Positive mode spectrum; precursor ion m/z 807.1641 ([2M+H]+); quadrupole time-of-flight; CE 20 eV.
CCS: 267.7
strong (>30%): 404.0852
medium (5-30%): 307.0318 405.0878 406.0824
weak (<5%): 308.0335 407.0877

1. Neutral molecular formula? C17H17N5O3S2
2. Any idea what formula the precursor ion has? C34H35N10O6S4+
3. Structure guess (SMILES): Cc1ccc(Nc2nnc(SCC(=O)NC(=O)NCc3ccco3)s2)cc1
